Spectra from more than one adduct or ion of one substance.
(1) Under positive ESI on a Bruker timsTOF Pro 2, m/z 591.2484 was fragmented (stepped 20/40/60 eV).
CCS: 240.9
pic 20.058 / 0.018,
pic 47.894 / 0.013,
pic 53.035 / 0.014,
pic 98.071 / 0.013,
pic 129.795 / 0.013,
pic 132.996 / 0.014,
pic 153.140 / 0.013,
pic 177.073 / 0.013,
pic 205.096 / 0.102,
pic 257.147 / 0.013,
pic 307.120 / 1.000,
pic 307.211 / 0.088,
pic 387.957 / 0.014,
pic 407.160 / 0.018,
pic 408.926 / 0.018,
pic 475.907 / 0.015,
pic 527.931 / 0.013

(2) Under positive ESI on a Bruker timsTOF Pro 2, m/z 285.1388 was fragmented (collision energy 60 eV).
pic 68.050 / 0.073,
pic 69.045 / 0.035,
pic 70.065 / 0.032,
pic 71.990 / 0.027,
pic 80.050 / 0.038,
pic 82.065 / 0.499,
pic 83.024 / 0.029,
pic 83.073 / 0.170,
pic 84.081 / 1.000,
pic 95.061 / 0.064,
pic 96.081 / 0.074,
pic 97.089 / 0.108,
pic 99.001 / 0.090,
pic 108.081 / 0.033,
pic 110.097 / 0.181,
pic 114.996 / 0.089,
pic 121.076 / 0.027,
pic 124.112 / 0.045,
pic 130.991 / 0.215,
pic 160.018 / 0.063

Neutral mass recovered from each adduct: 284.1296 from 591.2484 as [2M+Na]+; 284.1315 from 285.1388 as [M+H]+.
1. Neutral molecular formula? C12H20N4O2S
2. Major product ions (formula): from the [M+H]+ precursor, 130.991 C3H3N2O2S+, 110.097 C7H12N+, 84.081 C5H10N+, 83.073 C5H9N+, 82.065 C5H8N+
3. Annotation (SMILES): O=S(=O)(c1ncc[nH]1)N1CCCC1CN1CCCC1
